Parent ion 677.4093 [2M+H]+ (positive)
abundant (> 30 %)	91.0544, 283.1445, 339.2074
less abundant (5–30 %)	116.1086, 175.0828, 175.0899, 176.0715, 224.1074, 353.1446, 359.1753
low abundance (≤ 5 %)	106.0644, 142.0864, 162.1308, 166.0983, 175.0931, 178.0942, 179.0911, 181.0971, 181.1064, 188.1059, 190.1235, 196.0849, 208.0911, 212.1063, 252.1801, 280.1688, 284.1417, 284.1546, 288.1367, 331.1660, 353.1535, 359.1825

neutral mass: 338.1994
formula: C21H26N2O2
fragments: 175.0899 C10H11N2O+, 162.1308 C11H16N+, 116.1086 C6H14NO+, 91.0544 C7H7+
rdbe: 10
smiles: CCC(C)N(Cc1ccccc1)C(=O)c1ccc(CNC(C)=O)cc1
name: N-benzyl-N-(butan-2-yl)-4-(acetamidomethyl)benzamide
instrument: Bruker timsTOF Pro 2
collision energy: 60 eV
ccs: 257.0
